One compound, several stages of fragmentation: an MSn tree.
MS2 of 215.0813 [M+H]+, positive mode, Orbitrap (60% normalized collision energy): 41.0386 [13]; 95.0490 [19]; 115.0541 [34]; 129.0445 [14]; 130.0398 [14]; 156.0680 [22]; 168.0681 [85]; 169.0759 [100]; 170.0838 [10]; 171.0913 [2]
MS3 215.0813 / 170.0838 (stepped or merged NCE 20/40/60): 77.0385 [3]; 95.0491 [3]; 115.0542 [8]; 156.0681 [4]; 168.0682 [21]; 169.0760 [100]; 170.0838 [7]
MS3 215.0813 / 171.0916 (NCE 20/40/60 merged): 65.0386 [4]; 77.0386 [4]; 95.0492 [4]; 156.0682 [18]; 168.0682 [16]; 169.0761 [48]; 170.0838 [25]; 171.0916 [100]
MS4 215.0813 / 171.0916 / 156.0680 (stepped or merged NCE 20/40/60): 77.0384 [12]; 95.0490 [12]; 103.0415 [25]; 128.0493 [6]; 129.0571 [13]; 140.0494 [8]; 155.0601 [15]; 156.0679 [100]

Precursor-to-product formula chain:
C12H11N2O2+, minus CHO2 gives C11H10N2+
C12H11N2O2+, minus CO2 gives C11H11N2+, minus CH3 gives C10H8N2+
{"formula": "C12H10N2O2", "smiles": "c1cccc2nc(C(=O)O)c(C3CC3)nc12"}
